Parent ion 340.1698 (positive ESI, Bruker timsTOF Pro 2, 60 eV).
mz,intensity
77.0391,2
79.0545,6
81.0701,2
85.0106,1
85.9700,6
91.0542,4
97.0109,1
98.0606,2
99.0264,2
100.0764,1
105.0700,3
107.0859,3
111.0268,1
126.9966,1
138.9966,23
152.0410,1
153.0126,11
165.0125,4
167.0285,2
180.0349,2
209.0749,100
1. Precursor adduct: [M+H]+
2. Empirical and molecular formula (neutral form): C16H25N3O3S
3. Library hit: N-{4H,5H,6H,7H,8H,9H-cycloocta[d][1,3]thiazol-2-yl}-2-(methoxymethyl)morpholine-4-carboxamide
4. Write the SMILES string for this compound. C1CCCCc2sc(NC(=O)N3CCOC(COC)C3)nc2C1
